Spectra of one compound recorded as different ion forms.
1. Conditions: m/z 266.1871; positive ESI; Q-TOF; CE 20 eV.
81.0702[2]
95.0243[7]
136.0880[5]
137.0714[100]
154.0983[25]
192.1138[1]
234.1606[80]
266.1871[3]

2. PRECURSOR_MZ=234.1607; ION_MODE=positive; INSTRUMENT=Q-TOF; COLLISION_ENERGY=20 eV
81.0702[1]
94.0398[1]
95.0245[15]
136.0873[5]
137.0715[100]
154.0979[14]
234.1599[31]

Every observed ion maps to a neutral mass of 265.1798 from 266.1871 as [M+H]+, 265.1796 from 234.1607 as [M+H-CH3OH]+.
1. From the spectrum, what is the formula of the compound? C14H23N3O2
2. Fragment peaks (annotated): from the [M+H-CH3OH]+ precursor, 154.0979 C7H12N3O+; 137.0715 C7H9N2O+; 136.0873 C7H10N3+; 95.0245 C4H3N2O+
3. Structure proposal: COC1(C(C)NC(=O)c2ccn(C(C)C)n2)CCC1
